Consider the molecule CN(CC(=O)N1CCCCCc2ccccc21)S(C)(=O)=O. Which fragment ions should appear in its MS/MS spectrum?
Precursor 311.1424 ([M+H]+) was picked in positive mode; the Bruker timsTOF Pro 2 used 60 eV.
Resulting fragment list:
77.0388, 0.07 (C6H5+) / 78.9853, 0.08 (CH3O2S+) / 79.0544, 0.06 (C6H7+) / 91.0546, 0.35 (C7H7+) / 106.0657, 1.00 (C7H8N+) / 116.0500, 0.12 (C8H6N+) / 118.0657, 0.26 (C8H8N+) / 122.0278, 0.07 (C3H8NO2S+) / 130.0659, 0.14 (C9H8N+) / 134.0609, 0.36 (C8H8NO+) / 162.1282, 0.07 (C11H16N+) / 190.1237, 0.13 (C12H16NO+)
